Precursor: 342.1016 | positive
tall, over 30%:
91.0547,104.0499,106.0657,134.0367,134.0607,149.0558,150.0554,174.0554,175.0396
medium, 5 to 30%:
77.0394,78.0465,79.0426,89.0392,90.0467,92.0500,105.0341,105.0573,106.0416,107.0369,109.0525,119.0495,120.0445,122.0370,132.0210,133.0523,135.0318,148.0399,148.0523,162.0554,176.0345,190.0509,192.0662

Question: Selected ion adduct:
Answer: [M+H]+
Question: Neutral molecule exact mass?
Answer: 341.0933
Question: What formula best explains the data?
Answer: C15H19NO6S
Question: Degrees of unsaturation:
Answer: 7
Question: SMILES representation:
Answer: c1cc(NC(=O)CS(=O)(=O)C2CCCC2)cc(OC)c1C(=O)O
Question: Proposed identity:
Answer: 4-[2-(cyclopentanesulfonyl)acetamido]-2-methoxybenzoic acid
Question: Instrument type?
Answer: Bruker timsTOF Pro 2
Question: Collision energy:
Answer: 60 eV
Question: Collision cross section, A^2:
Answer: 183.4
